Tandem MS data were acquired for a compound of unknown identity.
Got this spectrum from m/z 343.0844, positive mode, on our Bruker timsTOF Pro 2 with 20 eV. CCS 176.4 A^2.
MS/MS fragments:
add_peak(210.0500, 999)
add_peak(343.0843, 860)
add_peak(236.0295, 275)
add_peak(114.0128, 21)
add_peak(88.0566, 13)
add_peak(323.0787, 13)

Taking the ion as [M+H]+, the neutral mass is 343.0844 - 1.0073 = 342.0771 Da.
Of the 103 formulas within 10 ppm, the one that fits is C14H13F3N4OS (+2.7 ppm, RDBE 9).
Major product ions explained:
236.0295 C10H7FN3OS+, loss of C4H7F2N
210.0500 C9H9FN3S+, loss of C5H5F2NO
Possible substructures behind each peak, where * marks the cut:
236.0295 *C(=O)Nc1nnc(Cc2ccccc2F)s1
210.0500 *Nc1nnc(Cc2ccccc2F)s1
Thus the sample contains 3-[1-(difluoromethyl)cyclopropyl]-1-{5-[(2-fluorophenyl)methyl]-1,3,4-thiadiazol-2-yl}urea (C14H13F3N4OS), drawn as O=C(Nc1nnc(Cc2ccccc2F)s1)NC1(C(F)F)CC1.
